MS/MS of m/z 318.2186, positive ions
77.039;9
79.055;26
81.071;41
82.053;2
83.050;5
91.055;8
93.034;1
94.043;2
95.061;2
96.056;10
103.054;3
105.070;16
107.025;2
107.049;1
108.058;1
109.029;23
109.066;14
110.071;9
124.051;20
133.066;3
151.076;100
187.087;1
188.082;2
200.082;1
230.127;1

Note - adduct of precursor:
[M+H]+
Candidate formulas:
C15H28FN3O3 (-0.5 ppm), C18H27N3O2 (+3.1 ppm), C8H25F2N9O2 (+4.4 ppm), C15H31N3O2S (-7.5 ppm), C23H27N (-9.5 ppm); 13 CHNOPSFCl formulas within 10 ppm
Write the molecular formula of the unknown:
C18H27N3O2
Assign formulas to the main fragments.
151.076 C9H11O2+; 81.071 C6H9+; 79.055 C6H7+
What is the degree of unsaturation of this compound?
7
Canonical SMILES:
Cc1oc(C(C)C)cc1C(=O)Nc1cnn(CCC(C)C)c1C
Instrument:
Bruker timsTOF Pro 2
Energy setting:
60 eV
Collision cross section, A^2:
192.4
